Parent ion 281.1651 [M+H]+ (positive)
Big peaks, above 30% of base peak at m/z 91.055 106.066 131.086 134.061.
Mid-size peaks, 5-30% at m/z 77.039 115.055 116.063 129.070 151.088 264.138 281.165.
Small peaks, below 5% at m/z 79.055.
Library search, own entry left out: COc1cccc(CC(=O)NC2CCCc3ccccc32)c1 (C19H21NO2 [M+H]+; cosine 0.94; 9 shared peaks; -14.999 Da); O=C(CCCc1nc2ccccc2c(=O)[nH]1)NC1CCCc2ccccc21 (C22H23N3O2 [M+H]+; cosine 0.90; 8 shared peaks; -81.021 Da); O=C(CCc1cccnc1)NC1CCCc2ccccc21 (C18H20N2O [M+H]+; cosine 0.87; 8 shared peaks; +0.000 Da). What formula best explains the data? C18H20N2O. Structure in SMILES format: NC(=O)c1ccc(CNC2CCc3ccccc3C2)cc1. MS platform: Bruker timsTOF Pro 2. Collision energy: stepped 20/40/60 eV. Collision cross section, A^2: 173.2.
